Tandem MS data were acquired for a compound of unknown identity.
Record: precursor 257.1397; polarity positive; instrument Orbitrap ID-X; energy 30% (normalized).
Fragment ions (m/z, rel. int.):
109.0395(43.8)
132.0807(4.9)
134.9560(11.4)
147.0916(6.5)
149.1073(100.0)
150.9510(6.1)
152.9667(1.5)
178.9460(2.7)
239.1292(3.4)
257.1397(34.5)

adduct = [M+H]+
formula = C14H16N4O
smiles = Cc1[nH]ncc1C(=O)N1CCCC1c1cccnc1
